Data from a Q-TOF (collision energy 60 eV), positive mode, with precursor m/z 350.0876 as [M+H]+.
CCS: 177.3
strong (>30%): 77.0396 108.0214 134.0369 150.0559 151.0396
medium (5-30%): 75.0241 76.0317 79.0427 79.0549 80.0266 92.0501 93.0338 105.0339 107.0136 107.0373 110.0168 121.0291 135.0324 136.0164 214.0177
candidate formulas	C12H26Cl2NO2PS (+1.2 ppm), C10H13F6N5S (+2.1 ppm), C14H17F2NO5S (+2.2 ppm), C14H21Cl2N3OS (+6.0 ppm); 96 CHNOPSFCl formulas within 10 ppm
formula	C14H17F2NO5S
rdbe	6
smiles	O=S(=O)(NCC1C(C)(C)C1(F)F)c1ccc(C(=O)O)c(OC)c1
